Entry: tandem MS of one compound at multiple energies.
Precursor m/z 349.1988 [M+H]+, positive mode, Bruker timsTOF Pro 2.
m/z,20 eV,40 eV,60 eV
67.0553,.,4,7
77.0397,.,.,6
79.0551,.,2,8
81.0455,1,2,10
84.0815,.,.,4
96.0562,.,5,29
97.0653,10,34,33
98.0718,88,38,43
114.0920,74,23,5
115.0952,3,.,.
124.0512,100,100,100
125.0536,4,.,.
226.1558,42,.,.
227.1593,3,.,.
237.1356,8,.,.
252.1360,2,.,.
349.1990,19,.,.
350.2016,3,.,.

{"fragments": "226.1558 C11H20N3O2+; 124.0512 C5H6N3O+; 114.0920 C6H12NO+; 98.0718 C4H8N3+; 97.0653 C6H9O+; 96.0562 C4H6N3+", "formula": "C16H24N6O3", "smiles": "CC(C)c1noc(C(NC(=O)Nc2ccn(C)n2)C2CCOCC2)n1"}
